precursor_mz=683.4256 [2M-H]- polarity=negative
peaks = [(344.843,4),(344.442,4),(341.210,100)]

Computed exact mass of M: 342.2168
Identify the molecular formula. C18H26N6O
Compute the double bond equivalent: 9
MS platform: Bruker timsTOF Pro 2
Collision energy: 20 eV
Collision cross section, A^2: 267.9
